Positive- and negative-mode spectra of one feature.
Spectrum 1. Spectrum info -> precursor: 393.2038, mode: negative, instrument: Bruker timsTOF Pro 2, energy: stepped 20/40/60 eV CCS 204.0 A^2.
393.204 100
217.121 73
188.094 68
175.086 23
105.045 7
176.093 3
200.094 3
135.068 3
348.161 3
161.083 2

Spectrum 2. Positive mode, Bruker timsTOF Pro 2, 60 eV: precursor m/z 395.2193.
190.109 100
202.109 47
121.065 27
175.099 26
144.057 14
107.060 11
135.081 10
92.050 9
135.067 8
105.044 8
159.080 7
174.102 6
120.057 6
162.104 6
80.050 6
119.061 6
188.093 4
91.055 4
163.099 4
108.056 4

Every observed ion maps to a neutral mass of 394.2111 from 393.2038 as [M-H]-; 394.2120 from 395.2193 as [M+H]+.
formula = C21H26N6O2
fragments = from the [M-H]- precursor, 217.121 C10H13N6-, 188.094 C9H10N5-, 176.093 C8H10N5-, 175.086 C10H11N2O-, 105.045 C6H5N2-
smiles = CCc1nnc(C2CN(C(=O)CCCc3ccc(OC)cc3)Cc3c[nH]nc32)[nH]1
